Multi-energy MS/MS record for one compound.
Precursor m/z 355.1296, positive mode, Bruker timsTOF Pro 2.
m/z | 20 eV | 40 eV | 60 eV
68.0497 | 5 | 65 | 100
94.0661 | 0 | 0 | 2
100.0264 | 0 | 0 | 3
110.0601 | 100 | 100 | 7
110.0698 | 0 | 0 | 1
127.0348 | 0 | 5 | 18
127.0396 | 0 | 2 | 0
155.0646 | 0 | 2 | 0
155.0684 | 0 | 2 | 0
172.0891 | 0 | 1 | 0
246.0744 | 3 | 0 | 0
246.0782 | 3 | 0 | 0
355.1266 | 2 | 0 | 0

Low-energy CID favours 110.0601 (C6H8NO+), whereas high-energy CID favours 68.0497 (C4H6N+).
Question: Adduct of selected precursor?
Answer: [M+H]+
Question: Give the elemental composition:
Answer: C17H20F2N2O2S
Question: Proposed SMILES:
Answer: Cc1noc(C)c1CSCC(=O)NCC(C)c1ccc(F)c(F)c1
